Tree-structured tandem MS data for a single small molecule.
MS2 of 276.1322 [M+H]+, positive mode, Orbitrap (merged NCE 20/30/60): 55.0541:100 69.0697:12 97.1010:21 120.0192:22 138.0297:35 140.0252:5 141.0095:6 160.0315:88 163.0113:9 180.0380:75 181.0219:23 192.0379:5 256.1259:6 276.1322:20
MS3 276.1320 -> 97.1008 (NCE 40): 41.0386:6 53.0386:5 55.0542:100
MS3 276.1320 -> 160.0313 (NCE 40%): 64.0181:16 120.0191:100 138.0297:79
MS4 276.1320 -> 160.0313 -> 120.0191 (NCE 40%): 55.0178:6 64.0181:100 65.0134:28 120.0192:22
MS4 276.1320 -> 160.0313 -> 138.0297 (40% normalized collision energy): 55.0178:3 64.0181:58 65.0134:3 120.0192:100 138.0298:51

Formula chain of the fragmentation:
C12H17F3N3O+ -(C5H4F3N3O)-> C7H13+
C12H17F3N3O+ -(C7H13F)-> C5H4F2N3O+ -(F2H2)-> C5H2N3O+
formula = C12H16F3N3O
smiles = CC(C)C1CC(NC(=O)c2[nH]ncc2C(F)(F)F)C1
